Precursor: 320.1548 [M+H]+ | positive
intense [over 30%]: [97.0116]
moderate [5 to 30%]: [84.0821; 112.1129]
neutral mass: 319.1467
candidate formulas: C9H20F3N5O4 (+2.5 ppm), C13H26N3O2PS (-2.5 ppm), C15H21N5OS (+2.6 ppm), C14H26ClN3OS (-3.1 ppm), C9H21ClF3N7 (-7.5 ppm); 31 CHNOPSFCl formulas within 10 ppm
formula: C15H21N5OS
smiles: CC(N)C1CCCCN1C(=O)c1cn(Cc2cccs2)nn1
instrument: Bruker timsTOF Pro 2
collision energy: 60 eV
ccs: 182.2
